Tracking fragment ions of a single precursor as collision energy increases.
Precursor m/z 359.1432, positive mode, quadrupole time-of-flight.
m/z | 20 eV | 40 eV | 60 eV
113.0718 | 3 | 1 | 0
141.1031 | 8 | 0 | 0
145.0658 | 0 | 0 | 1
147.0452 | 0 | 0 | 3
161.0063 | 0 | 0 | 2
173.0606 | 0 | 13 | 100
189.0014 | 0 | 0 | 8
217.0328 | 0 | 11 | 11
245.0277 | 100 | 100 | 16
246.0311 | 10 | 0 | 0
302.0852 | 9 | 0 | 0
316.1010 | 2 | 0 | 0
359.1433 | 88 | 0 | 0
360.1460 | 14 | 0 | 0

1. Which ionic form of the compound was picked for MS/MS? [M+H]+
2. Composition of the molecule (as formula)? C19H22N2O3S
3. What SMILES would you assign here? CN1CCCN(C(=O)c2ccc(-c3ccc4c(c3)OCCO4)s2)CC1
